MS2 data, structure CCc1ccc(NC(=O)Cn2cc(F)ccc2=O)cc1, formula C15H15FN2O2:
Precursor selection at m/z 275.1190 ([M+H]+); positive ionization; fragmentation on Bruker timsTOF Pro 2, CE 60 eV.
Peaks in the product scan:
strong (>30%): 98.041
medium (5-30%): 78.034 126.036
weak (<5%): 96.025
